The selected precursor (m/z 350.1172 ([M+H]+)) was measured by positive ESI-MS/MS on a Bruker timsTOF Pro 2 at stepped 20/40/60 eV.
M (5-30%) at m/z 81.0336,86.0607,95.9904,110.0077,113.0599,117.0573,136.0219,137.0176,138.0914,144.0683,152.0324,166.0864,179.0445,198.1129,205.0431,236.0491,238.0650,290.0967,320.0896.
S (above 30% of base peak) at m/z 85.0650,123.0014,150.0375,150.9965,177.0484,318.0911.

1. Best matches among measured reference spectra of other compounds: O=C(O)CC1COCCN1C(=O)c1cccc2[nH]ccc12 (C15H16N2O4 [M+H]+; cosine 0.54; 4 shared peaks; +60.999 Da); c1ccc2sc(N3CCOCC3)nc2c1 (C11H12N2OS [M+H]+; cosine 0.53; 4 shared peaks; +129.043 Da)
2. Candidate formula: C16H19N3O4S
3. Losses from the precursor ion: CH4O (methanol) to 318.0911
4. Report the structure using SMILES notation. COC(C(=O)N1CCOCC1c1nc(-c2cccs2)no1)C1CC1
